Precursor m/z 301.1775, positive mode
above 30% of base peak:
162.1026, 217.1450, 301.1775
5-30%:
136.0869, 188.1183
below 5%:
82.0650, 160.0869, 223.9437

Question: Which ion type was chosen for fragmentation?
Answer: [M+H]+
Question: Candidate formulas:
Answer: C7H22ClFN10 (+0.3 ppm), C15H20N6O (+1.2 ppm), C20H22F2 (+4.2 ppm), C13H25N4O2P (-4.3 ppm); 10 CHNOPSFCl formulas within 5 ppm
Question: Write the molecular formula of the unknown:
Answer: C15H20N6O
Question: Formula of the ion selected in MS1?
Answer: C15H21N6O+
Question: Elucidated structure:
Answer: Cc1nc(CN2CCN(c3ccc(C4CC4)nn3)CC2)no1
Question: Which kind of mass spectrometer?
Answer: Orbitrap ID-X
Question: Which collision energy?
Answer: 20% (normalized)
